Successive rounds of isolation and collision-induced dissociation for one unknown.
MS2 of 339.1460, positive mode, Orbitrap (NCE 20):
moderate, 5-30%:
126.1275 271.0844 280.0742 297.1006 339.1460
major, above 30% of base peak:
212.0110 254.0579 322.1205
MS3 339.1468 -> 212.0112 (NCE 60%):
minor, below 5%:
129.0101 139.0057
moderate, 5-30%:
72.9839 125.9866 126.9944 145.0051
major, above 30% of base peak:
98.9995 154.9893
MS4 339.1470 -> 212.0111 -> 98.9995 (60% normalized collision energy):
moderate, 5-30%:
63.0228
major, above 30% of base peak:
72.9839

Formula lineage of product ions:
C17H24ClN2O3+ -(C8H17N)-> C9H7ClNO3+ -(C4H3NO3)-> C5H4Cl+
Ion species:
[M+H]+
Neutral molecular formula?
C17H23ClN2O3
Which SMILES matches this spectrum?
CC(C)N(C(=O)COc1ccc(Cl)cc1C(N)=O)C1CCCC1
